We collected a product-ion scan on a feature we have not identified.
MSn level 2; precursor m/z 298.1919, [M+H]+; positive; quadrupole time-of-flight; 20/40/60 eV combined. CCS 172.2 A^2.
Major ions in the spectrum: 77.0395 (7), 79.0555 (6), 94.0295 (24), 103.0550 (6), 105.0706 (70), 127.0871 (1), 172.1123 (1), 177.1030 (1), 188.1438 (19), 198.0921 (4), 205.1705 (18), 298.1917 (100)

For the [M+H]+ case the neutral comes to 298.1919 - 1.0073 = 297.1846 Da.
How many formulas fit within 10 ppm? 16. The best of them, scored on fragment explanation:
C18H23N3O +1.7 ppm, 100%
C15H24FN3O2 -2.1 ppm, 97%
C16H28NO2P -3.8 ppm, 96%
C15H27N3OS -9.6 ppm, 97%
In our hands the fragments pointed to C18H23N3O: +1.7 ppm, RDBE 9.
Observed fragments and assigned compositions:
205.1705 C13H21N2+, loss of C5H3NO
188.1438 C13H18N+, loss of C5H6N2O
105.0706 C8H9+, loss of C10H15N3O
94.0295 C5H4NO+, loss of C13H20N2
77.0395 C6H5+, loss of C12H19N3O; phenyl
The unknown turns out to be N-{1-[(2-methylphenyl)methyl]piperidin-4-yl}-1H-pyrrole-3-carboxamide; its formula is C18H23N3O and its SMILES is Cc1ccccc1CN1CCC(NC(=O)c2cc[nH]c2)CC1.
